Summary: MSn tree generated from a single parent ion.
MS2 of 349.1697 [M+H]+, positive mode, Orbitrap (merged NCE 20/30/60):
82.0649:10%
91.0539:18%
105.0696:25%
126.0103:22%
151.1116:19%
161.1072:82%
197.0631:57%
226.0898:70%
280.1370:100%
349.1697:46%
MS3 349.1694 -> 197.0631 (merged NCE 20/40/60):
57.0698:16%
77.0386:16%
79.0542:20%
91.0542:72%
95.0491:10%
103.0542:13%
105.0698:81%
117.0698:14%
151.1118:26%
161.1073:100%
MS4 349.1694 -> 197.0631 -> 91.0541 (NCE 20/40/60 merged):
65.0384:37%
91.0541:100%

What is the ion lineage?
C17H25N4O2S+ -(C7H12N4)-> C10H13O2S+
Formula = C17H24N4O2S
Smiles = CC(C)(C)c1ccc(S(=O)(=O)N2CCC(n3nccn3)CC2)cc1
